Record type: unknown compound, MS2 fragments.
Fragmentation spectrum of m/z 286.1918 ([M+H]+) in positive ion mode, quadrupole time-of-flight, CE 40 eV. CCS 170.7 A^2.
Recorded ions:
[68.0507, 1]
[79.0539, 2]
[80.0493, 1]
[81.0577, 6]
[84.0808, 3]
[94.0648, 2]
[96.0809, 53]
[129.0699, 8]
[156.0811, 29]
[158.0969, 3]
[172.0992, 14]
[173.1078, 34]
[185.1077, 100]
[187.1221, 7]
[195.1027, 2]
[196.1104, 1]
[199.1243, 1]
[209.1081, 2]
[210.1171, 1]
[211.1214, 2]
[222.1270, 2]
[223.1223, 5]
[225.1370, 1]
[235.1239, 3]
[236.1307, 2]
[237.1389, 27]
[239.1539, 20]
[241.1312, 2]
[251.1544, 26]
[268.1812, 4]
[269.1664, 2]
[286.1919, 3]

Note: [M+H]+ assumed; M = 286.1918 - 1.0073 = 285.1845 Da.
Of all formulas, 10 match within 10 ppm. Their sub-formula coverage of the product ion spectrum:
C17H23N3O +1.4 ppm, 79%
C7H21F2N9O +2.8 ppm, 61%
C10H20FN9 +6.9 ppm, 72%
C10H20FN9 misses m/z 239.1539; C17H23N3O gets it as C16H19N2+.
Fragment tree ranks C17H23N3O first (+1.4 ppm, RDBE 8).
Going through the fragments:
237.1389 C16H17N2+, loss of CH7NO
185.1077 C12H13N2+, loss of C5H11NO
173.1078 C11H13N2+, loss of C6H11NO
156.0811 C11H10N+, loss of C6H14N2O
96.0809 C6H10N+, loss of C11H14N2O
Interpreted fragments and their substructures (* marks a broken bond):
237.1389 *C1(*)CCN(c2cc(C)c3ccc(C)cc3n2)CC1
173.1078 *N(*)c1cc(C)c2ccc(C)cc2n1
156.0811 *c1cc(C)c2ccc(C)cc2n1
All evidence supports C17H23N3O with the connectivity C(N)C1(O)CCN(c2cc(C)c3ccc(C)cc3n2)CC1.
